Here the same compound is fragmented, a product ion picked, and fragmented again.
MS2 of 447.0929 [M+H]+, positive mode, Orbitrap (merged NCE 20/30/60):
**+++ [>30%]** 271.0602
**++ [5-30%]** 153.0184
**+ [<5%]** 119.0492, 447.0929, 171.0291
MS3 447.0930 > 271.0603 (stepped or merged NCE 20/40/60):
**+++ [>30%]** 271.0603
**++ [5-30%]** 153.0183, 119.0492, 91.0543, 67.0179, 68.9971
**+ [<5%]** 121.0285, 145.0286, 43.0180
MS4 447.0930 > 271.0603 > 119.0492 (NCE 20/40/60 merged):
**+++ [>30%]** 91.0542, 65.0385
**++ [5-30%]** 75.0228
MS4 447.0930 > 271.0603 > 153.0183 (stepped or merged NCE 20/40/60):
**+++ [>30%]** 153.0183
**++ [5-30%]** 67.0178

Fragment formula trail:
C21H19O11+ -(C6H8O6)-> C15H11O5+ -(C7H4O4)-> C8H7O+
- So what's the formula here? C21H18O11
- Is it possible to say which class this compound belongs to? Flavonoid glycosides
- Record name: apigenin-7-O-glucuronide
- Proposed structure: O=C(O)C1OC(Oc2cc(O)c3c(=O)cc(-c4ccc(O)cc4)oc3c2)C(O)C(O)C1O
- From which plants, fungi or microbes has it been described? Tanacetum parthenium, Scutellaria baicalensis, Scutellaria albida and others
